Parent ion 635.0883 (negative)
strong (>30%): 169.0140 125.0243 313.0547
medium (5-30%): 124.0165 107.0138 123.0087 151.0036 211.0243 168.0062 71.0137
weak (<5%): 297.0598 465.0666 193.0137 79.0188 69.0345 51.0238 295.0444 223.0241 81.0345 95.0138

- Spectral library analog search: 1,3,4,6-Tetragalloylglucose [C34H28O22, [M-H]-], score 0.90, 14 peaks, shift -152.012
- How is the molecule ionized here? [M-H]-
- Neutral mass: 636.0963
- Write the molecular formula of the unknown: C27H24O18
- Do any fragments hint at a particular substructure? 169.0140 = gallate
- Identify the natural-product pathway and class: Shikimates and Phenylpropanoids / Phenolic acids (C6-C1) / Gallotannins
- SMILES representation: O=C(OCC1OC(OC(=O)c2cc(O)c(O)c(O)c2)C(OC(=O)c2cc(O)c(O)c(O)c2)C(O)C1O)c1cc(O)c(O)c(O)c1
- Can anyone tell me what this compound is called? 1,2,6-Trigalloylglucose
- List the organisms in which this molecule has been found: Punica granatum, Juglans mandshurica, Oenothera laciniata, Euphorbia helioscopia, among others
- MS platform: Orbitrap ID-X, MSn scans merged into one pseudo-MS2
- CE: stepped or merged NCE 20/30/40/60
